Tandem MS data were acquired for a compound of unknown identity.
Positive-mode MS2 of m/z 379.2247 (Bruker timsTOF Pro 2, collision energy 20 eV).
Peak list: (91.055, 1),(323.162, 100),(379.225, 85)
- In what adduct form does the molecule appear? [M+H]+
- What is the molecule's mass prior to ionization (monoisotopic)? 378.2168
- Parent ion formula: C21H27N6O+
- Product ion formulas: 323.162 C17H19N6O+
- Deduce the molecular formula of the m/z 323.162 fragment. C17H19N6O+
- Formula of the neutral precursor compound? C21H26N6O
- Determine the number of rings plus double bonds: 12
- Structure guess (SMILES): CC(C)(C)n1ncc2c(NCC3CC(=O)N(Cc4ccccc4)C3)ncnc21
